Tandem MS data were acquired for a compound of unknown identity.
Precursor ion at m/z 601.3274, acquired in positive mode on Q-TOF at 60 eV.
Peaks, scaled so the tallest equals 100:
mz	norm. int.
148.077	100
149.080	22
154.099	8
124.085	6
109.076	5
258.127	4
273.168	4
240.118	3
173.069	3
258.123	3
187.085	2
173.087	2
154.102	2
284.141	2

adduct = [2M+H]+
neutral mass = 300.1586
precursor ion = C32H41N8O4+
fragments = 154.099 C7H12N3O+, 148.077 C9H10NO+, 124.085 C6H10N3+
formula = C16H20N4O2
rdbe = 9
groups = amide, secondary amine, benzene ring, pyrazole
name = N-ethyl-N-(1-methyl-1H-pyrazol-4-yl)-2,3,4,5-tetrahydro-1,4-benzoxazepine-5-carboxamide
smiles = CCN(C(=O)C1NCCOc2ccccc21)c1cnn(C)c1
